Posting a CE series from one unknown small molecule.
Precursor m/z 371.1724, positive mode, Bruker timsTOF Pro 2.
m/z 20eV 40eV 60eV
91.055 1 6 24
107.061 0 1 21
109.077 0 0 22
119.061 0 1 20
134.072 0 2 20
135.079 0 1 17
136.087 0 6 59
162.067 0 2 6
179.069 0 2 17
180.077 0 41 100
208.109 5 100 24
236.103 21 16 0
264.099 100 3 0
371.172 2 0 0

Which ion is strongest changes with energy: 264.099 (C12H14N3O4+) at the low end, 180.077 (C8H10N3O2+) at the high end.
adduct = [M+H]+
fragments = 264.099 C12H14N3O4+; 236.103 C11H14N3O3+; 208.109 C10H14N3O2+; 180.077 C8H10N3O2+; 136.087 C7H10N3+; 134.072 C7H8N3+; 119.061 C7H7N2+; 109.077 C6H9N2+
formula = C19H22N4O4
smiles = CCOC(=O)N1CCc2nn(CC(=O)NCc3ccccc3)c(=O)cc2C1
name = ethyl 2-[(benzylcarbamoyl)methyl]-3-oxo-2H,3H,5H,6H,7H,8H-pyrido[4,3-c]pyridazine-6-carboxylate
